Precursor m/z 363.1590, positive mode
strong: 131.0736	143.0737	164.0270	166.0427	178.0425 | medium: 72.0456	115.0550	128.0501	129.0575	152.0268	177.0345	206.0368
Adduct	[M+H]+
Neutral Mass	362.1510
Formula	C18H23ClN4O2
Smiles	C(C)(C)c1nnc(CN2CC(CC(=O)N(C)C)c3cc(Cl)ccc32)o1
Instrument	Bruker timsTOF Pro 2
Collision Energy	60 eV
Ccs	184.7
